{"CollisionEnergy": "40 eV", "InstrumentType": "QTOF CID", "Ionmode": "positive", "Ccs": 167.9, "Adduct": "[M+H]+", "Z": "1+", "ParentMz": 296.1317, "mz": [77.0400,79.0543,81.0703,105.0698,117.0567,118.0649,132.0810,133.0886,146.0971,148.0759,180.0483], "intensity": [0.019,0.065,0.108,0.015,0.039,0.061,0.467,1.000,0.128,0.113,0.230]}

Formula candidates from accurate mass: C13H15F2N5O (-0.1 ppm), C15H21NO3S (+0.7 ppm), C13H23F2NS2 (+1.4 ppm), C13H18FN5S (-7.7 ppm), C7H17F4N5O3 (-7.9 ppm); 23 CHNOPSFCl formulas within 10 ppm. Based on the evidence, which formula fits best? C15H21NO3S. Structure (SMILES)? Cc1cccc2c1N(S(=O)(=O)CCC1CCCO1)CC2.
